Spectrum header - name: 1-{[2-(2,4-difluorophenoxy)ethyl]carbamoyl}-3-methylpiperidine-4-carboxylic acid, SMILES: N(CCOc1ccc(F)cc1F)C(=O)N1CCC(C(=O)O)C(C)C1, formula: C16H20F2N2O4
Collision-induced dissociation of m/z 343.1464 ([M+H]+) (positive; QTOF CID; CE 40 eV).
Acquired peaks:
69.0701: 4 [C5H9+]; 70.0655: 5 [C4H8N+]; 79.0545: 6 [C6H7+]; 81.0701: 28 [C6H9+]; 82.0291: 4 [C4H4NO+]; 83.0495: 3 [C5H7O+]; 93.0579: 5; 96.0811: 6 [C6H10N+]; 98.0968: 100 [C6H12N+]; 108.0812: 10 [C7H10N+]; 109.0649: 5 [C7H9O+]; 124.0763: 42 [C7H10NO+]; 126.0918: 80 [C7H12NO+]; 127.0752: 3 [C7H11O2+]; 128.0708: 6 [C6H10NO2+]; 142.0866: 15 [C7H12NO2+]; 144.1026: 36 [C7H14NO2+]; 152.0712: 8 [C8H10NO2+]; 170.0819: 10; 213.1238: 11 [C10H17N2O3+]
CCS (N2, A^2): 179.1
